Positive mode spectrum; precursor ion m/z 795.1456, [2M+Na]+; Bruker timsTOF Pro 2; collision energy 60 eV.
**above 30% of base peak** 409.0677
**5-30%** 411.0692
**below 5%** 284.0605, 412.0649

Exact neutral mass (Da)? 386.0784. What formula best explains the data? C15H18N2O8S. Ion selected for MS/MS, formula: C30H36N4NaO16S2+.
